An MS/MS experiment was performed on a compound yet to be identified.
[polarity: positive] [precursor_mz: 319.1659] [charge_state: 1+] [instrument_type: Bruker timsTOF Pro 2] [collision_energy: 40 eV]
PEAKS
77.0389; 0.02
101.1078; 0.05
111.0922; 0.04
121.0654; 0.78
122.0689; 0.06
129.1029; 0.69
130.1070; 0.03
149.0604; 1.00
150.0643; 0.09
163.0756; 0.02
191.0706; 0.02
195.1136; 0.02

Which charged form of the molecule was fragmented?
[M+H]+
Computed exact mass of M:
318.1580
Determine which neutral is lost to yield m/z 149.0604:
C8H14N2O2
Formula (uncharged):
C17H22N2O4
Total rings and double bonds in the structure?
8
Functional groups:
amide, lactam, methoxy, benzene ring
Any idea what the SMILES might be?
COc1ccc2c(c1)OCC2CC(=O)N(C)C1CCN(C)C1=O
